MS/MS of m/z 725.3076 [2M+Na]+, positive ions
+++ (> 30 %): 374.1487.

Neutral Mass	351.1583
Formula	C20H21N3O3
Rdbe	12
Instrument	Bruker timsTOF Pro 2
Collision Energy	20/40/60 eV combined
Ccs	267.4
